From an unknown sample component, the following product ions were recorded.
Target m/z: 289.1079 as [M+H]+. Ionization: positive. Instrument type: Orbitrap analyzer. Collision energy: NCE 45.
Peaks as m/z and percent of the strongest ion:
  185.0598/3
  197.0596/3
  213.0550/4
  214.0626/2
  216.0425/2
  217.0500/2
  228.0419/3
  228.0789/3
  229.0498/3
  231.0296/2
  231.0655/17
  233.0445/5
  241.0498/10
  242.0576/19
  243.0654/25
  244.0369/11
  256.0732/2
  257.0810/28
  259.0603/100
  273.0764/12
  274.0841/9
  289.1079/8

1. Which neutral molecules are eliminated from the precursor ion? CH4O (methanol) to 257.0810
2. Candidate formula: C16H16O5
3. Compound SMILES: COc1c2c(c(OC)c3oc(=O)ccc13)OC(C)(C)C=C2
4. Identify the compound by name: Racemosin
5. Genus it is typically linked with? Atalantia
